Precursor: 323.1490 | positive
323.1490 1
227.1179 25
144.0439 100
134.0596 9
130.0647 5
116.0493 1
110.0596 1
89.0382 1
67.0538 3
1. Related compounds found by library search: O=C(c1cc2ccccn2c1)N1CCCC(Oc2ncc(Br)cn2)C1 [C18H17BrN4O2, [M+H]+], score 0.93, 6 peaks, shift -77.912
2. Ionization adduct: [M+H]+
3. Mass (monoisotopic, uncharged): 322.1430
4. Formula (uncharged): C18H18N4O2
5. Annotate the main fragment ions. 227.1179 C14H15N2O+; 144.0439 C9H6NO+; 134.0596 C8H8NO+
6. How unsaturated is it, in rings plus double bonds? 12
7. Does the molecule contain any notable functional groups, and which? amide; benzene ring; indole; piperidine
8. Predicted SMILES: O=C(c1ccc2[nH]ccc2c1)N1CCC(Oc2cccnn2)CC1
9. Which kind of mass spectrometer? Orbitrap ID-X
10. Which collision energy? merged NCE 15/20/60
